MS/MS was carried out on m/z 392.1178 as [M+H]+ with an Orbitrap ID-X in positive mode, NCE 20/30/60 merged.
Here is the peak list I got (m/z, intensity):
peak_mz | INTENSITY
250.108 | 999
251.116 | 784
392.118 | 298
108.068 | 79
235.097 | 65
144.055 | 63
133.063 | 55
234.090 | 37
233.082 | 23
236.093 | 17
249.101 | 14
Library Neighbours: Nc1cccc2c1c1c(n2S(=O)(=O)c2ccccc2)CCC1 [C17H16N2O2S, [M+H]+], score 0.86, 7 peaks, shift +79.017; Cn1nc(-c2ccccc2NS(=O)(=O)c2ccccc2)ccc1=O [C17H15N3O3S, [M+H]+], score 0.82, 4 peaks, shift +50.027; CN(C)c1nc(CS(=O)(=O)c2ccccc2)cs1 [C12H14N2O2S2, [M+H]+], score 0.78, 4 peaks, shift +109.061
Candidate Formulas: C20H17N5O2S (+0.6 ppm), C15H20F3N5S2 (-1.8 ppm), C14H23Cl2N7S (-1.9 ppm), C12H27ClN3O5PS (+2.0 ppm), C19H21NO6S (+4.0 ppm); 71 CHNOPSFCl formulas within 5 ppm
Formula: C20H17N5O2S
Groups: aniline nitrogen; sulfonamide; benzene ring
Smiles: Nc1ccc(Nc2nc3ccccc3nc2NS(=O)(=O)c2ccccc2)cc1
